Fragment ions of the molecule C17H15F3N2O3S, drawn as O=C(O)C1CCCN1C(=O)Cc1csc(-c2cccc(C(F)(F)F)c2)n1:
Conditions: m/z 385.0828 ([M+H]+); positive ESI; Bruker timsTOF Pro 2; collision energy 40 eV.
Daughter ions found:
s, above 30% of base peak: 242.0251. m, 5-30%: 116.0710 70.0659 270.0203.
